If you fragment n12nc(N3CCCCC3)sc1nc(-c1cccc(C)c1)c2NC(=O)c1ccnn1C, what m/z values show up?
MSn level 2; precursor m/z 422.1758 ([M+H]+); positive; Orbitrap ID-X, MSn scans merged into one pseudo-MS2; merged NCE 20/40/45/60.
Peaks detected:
**>30%** 109.039
**5-30%** 54.034; 55.029; 65.038; 69.070; 71.990; 91.054; 110.084; 111.092; 119.049; 128.053; 254.116; 287.132; 422.176
**<5%** 53.002; 108.056
